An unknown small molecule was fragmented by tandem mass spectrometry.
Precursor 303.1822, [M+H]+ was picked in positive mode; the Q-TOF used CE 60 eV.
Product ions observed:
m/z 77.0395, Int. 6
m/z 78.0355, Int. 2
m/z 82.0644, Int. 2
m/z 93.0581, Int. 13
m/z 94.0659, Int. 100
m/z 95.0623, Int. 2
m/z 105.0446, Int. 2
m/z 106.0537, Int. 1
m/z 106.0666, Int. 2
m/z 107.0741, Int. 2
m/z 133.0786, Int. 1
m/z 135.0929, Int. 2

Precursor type [M+H]+; M(neutral) = 303.1822 - 1.0073 = 302.1749 Da.
16 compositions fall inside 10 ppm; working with C16H22N4O2 (+2.1 ppm; RDBE 8).
Major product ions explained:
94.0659 C6H8N+, loss of C10H15N3O2
93.0581 C6H7N+, loss of C10H16N3O2
77.0395 C6H5+, loss of C10H18N4O2
Substructures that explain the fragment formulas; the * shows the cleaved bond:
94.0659 *Cc1cccn1C
93.0581 *Cc1cccn1C
The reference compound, Cn1cc(C2OCCCC2C(=O)NCc2cccn2C)cn1, has the formula C16H22N4O2.
